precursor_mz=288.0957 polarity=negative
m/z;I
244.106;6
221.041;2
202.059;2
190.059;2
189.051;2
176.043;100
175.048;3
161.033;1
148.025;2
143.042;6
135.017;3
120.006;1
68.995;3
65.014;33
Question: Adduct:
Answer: [M-H]-
Question: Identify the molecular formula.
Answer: C12H14F3N3O2
Question: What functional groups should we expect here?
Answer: carboxylic acid, piperidine, pyrimidine, trifluoromethyl
Question: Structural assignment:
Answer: Cc1nc(N2CCCC(C(=O)O)C2)cc(C(F)(F)F)n1
Question: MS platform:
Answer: Orbitrap ID-X
Question: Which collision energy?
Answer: NCE 60
